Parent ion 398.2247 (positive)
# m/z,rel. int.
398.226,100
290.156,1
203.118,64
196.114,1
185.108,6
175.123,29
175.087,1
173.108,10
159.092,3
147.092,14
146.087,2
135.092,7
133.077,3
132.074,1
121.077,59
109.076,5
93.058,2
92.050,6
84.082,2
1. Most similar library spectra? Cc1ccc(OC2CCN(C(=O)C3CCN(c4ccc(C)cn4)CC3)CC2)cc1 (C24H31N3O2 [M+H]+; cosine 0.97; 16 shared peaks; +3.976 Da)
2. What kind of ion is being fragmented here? [M+H]+
3. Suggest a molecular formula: C23H28FN3O2
4. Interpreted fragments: 203.118 C12H15N2O+; 185.108 C12H13N2+; 175.123 C11H15N2+; 173.108 C11H13N2+; 135.092 C8H11N2+
5. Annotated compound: 2-{4-[4-(4-fluorophenoxy)piperidine-1-carbonyl]piperidin-1-yl}-5-methylpyridine
6. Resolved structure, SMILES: Cc1ccc(N2CCC(C(=O)N3CCC(Oc4ccc(F)cc4)CC3)CC2)nc1
7. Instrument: Bruker timsTOF Pro 2
8. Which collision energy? stepped 20/40/60 eV
9. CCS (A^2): 203.0
